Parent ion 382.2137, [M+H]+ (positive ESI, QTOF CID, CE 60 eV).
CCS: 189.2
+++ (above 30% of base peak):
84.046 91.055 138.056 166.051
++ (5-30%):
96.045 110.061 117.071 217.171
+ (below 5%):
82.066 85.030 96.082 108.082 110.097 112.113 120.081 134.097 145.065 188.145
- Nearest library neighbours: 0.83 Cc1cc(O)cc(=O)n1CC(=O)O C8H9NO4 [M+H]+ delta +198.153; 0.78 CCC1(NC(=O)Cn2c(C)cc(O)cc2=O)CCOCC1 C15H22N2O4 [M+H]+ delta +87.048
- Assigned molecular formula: C22H27N3O3
- Main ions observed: 138.056 C7H8NO2+; 91.055 C7H7+; 84.046 C4H6NO+
- Annotation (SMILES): Cc1cc(O)cc(=O)n1CC(=O)N1CCC2(CCN(Cc3ccccc3)C2)C1
